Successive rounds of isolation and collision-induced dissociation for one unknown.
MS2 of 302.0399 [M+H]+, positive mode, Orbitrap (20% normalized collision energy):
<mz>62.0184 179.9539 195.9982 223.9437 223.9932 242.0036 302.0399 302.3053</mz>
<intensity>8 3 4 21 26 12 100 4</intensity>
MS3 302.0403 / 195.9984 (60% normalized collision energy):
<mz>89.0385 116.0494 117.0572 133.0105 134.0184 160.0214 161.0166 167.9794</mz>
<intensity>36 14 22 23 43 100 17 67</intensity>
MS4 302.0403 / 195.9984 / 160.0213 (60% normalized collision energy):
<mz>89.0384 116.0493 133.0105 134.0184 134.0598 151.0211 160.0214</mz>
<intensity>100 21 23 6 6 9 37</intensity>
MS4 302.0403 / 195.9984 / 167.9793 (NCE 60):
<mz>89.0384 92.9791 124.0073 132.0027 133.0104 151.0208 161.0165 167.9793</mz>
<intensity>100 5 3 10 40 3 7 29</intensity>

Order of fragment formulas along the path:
C16H13ClNOS+, minus C7H6O gives C9H7ClNS+, minus ClH gives C9H6NS+
C16H13ClNOS+, minus C7H6O gives C9H7ClNS+, minus CH2N gives C8H5ClS+
Q: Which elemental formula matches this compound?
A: C16H12ClNOS
Q: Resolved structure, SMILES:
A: Cn1c(=O)c(Sc2ccccc2)c(Cl)c2ccccc21
